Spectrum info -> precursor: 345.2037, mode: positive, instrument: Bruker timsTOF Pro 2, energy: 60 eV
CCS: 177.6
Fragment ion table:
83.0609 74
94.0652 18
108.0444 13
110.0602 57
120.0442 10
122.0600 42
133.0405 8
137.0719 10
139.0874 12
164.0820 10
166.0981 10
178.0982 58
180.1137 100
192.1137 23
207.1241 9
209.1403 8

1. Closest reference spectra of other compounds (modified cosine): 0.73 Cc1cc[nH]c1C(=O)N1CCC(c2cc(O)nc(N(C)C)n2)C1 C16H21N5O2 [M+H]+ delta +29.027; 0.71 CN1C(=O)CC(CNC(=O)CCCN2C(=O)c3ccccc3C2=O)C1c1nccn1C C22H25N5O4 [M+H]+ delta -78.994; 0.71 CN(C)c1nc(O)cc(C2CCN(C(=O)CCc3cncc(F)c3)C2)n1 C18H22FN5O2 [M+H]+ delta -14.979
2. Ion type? [M+H]+
3. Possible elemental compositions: C17H24N6O2 (+1.0 ppm), C12H27F3N6S (-1.7 ppm), C11H30Cl2N8 (-1.8 ppm), C12H25ClN10 (+3.5 ppm), C17H29FN2O2S (+8.9 ppm); 36 CHNOPSFCl formulas within 10 ppm
4. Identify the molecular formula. C17H24N6O2
5. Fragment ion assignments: 180.1137 C9H14N3O+; 178.0982 C9H12N3O+; 122.0600 C7H8NO+; 110.0602 C6H8NO+; 83.0609 C4H7N2+
6. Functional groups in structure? amide; pyrrolidine; pyrazole; pyrimidine
7. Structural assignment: c1(C)cnn(CCC(=O)N2CCC(c3cc(O)nc(N(C)C)n3)C2)c1
8. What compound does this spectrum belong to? 1-{3-[2-(dimethylamino)-6-hydroxypyrimidin-4-yl]pyrrolidin-1-yl}-3-(4-methyl-1H-pyrazol-1-yl)propan-1-one
